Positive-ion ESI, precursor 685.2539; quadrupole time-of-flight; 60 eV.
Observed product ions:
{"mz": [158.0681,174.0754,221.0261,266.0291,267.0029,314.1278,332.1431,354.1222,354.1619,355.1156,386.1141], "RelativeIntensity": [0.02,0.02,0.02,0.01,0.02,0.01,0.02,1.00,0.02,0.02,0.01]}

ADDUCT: [2M+Na]+
NEUTRAL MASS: 331.1321
FORMULA: C20H17N3O2
FRAGMENTS: 354.1222 C20H17N3NaO2+
SMILES: Cc1cc2cc(NC(=O)c3c(C)noc3-c3ccccc3)ccc2[nH]1
